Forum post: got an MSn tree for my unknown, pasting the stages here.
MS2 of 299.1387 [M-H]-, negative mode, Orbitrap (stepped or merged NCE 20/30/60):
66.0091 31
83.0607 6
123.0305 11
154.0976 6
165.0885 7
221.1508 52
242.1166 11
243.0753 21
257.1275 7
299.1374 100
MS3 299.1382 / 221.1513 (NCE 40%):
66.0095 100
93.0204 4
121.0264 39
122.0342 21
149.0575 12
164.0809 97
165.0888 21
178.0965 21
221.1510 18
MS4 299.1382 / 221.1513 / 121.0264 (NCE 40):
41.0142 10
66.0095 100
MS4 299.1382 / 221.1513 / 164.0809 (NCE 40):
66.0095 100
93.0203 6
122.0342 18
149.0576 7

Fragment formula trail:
C12H20ClN6O-, minus C2H3ClO gives C10H17N6-, minus C4H9 gives C6H8N6-
1. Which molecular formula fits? C12H21ClN6O
2. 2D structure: CCCCN(NC(C)=O)c1nc(Cl)nc(NC(C)C)n1
3. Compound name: Acetic acid N'-butyl-N'-(4-chloro-6-isopropylamino-[1,3,5]triazin-2-yl)-hydrazide
